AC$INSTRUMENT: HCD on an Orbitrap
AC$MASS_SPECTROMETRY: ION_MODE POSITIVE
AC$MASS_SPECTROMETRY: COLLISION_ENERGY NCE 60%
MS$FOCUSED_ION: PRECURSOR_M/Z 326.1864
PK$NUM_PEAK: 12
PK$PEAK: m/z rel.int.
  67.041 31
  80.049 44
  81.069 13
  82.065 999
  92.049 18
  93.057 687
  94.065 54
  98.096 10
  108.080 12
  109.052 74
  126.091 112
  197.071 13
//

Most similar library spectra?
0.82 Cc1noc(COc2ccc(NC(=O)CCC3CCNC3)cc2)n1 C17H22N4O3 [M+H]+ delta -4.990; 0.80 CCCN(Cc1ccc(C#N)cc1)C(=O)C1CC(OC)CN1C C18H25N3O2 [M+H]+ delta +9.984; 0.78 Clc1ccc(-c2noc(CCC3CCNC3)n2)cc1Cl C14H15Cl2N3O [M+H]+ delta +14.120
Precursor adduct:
[M+H]+
What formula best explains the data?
C19H23N3O2
Fragment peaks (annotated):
126.091 C7H12NO+; 109.052 C6H7NO+; 94.065 C6H8N+; 93.057 C6H7N+; 82.065 C5H8N+; 80.049 C5H6N+; 67.041 C4H5N+
Annotation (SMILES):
O=C(CCC1CCNC1)Nc1ccc(OCc2ccncc2)cc1
